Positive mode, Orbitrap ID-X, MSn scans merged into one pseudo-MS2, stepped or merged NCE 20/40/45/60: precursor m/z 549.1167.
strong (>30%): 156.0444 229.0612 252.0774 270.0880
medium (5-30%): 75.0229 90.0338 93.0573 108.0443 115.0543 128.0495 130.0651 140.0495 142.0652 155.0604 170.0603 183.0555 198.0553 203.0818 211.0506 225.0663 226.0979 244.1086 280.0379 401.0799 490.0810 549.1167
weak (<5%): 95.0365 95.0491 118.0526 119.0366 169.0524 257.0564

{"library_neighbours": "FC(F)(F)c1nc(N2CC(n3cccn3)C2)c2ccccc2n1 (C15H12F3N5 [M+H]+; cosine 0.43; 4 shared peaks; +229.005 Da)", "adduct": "[M+H]+", "neutral_mass": "548.1095", "formula": "C23H16F8N4O3", "precursor_ion": "C23H17F8N4O3+", "rdbe": "14", "name": "APS6-45", "smiles": "FC(F)(F)C(F)(c1ccc(F)c(NC(=O)Nc2ccc(Oc3ccnc(C(=O)NC)c3)cc2)c1)C(F)(F)F"}
